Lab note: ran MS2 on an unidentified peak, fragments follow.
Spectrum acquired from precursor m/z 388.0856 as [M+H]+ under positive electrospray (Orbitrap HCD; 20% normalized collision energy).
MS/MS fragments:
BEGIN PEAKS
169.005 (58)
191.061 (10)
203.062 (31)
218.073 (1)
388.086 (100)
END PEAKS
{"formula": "C19H15ClFN3O3", "groups": "amide; methoxy; benzene ring; pyridine; pyrimidine; aryl fluoride; aryl chloride", "smiles": "COc1ccc(Cl)cc1C(=O)N1CCc2nc3ccc(F)cn3c(=O)c2C1"}
